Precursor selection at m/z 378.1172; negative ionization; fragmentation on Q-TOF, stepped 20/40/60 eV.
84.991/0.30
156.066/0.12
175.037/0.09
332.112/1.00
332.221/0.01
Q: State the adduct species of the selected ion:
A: [M+HCOO]-
Q: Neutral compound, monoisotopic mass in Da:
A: 333.1188
Q: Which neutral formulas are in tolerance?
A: C15H18F3NO4 (+0.6 ppm), C11H17F2N7OS (+2.0 ppm), C12H19F4NO5 (-2.8 ppm); 60 CHNOPSFCl formulas within 10 ppm
Q: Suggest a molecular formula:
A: C15H18F3NO4
Q: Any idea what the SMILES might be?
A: O=C(Cc1ccc(OC(F)(F)F)cc1)NCC1(O)CCOCC1
